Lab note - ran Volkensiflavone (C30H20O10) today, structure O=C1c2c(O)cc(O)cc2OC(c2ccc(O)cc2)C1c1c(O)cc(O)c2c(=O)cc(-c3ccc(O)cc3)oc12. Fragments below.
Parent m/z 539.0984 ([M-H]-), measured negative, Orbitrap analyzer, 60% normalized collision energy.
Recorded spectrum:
high (above 30% of base peak): 57.034 65.003 83.014 107.014 [C6H3O2-] 117.035 [C8H5O-] 125.025 [C6H5O3-] 151.004 [C7H3O4-] 295.023 [C16H7O6-] 385.070 [C23H13O6-] | mid (5-30%): 63.024 [C5H3-] 267.029 [C15H7O5-] 293.045 [C17H9O5-]
